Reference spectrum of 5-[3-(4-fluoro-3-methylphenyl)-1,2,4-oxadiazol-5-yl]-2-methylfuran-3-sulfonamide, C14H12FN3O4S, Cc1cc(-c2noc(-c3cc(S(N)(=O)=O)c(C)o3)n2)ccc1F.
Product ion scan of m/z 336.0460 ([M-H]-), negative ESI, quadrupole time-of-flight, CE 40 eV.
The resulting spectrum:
S (above 30% of base peak) at m/z 79.981 [H2NO2S-].
M (5-30%) at m/z 255.057 [C14H8FN2O2-] 94.029.
W (below 5%) at m/z 257.073 [C14H10FN2O2-] 229.075 214.054 149.052 [C8H6FN2-] 61.970 [NOS-].
